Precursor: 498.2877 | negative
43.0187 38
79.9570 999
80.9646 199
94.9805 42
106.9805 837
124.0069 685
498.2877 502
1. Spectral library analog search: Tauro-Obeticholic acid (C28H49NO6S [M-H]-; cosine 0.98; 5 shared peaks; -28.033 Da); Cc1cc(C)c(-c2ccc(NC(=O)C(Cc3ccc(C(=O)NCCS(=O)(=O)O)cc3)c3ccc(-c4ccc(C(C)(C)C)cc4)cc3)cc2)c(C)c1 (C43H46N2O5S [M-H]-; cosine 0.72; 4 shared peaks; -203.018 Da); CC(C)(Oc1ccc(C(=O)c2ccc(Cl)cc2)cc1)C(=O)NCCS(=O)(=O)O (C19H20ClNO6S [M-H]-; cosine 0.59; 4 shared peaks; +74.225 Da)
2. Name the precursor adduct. [M-H]-
3. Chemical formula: C26H45NO6S
4. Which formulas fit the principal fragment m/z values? 124.0069 C2H6NO3S-; 106.9805 C2H3O3S-; 94.9805 CH3O3S-; 80.9646 HO3S-; 79.9570 O3S-; 43.0187 C2H3O-
5. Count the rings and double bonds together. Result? 5
6. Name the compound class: Steroids and steroid derivatives / Bile acids, alcohols and derivatives
7. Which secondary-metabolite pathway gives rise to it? Terpenoids / Steroids / Cholane steroids
8. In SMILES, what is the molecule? C(CC(=O)NCCS(=O)(=O)O)C(C)C1CCC2C3C(O)CC4CC(O)CCC4(C)C3CCC12C
9. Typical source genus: Homo
10. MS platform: Orbitrap ID-X, MSn scans merged into one pseudo-MS2
11. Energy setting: stepped or merged NCE 20/40/60/75
